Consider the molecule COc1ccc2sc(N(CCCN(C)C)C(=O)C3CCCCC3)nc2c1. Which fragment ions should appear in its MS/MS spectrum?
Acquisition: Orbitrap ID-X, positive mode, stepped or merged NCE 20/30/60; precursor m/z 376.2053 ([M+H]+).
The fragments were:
376.205 1.000; 331.148 0.203; 266.132 0.613; 246.095 0.065; 221.074 0.924; 206.051 0.047; 193.043 0.242; 86.096 0.124; 83.085 0.514; 58.065 0.066; 55.054 0.306
